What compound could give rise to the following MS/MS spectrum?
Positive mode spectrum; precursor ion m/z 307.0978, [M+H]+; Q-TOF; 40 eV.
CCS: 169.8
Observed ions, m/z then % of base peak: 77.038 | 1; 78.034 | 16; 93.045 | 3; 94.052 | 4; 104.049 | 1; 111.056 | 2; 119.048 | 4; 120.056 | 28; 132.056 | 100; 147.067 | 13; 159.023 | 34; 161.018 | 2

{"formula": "C12H14N6O2S", "smiles": "CCn1cc(S(=O)(=O)NCc2nnc3ccccn23)cn1"}
